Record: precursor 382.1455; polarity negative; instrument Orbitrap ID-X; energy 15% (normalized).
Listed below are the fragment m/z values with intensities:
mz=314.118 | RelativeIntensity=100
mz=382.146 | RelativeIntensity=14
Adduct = [M-H]-
Candidate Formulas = C17H25N3O5S (+3.4 ppm), C12H23ClF5N5O (+4.3 ppm), C10H25F3N5O5P (-4.6 ppm), C23H18FN5 (-4.8 ppm); 48 CHNOPSFCl formulas within 5 ppm
Formula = C17H25N3O5S
Smiles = O=C(NCCN1CCS(=O)(=O)CC1)C1CCCCN1C(=O)c1ccco1
